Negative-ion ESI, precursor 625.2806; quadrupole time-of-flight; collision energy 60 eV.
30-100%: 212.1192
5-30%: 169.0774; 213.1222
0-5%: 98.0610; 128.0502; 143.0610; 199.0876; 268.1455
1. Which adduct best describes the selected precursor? [2M-H]-
2. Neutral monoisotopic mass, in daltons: 313.1426
3. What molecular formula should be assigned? C17H19N3O3
4. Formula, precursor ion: C34H37N6O6-
5. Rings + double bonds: 10
6. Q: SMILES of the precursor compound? c1ncc(N2CCN(C(=O)C(C)C(=O)O)CC2)c2ccccc12
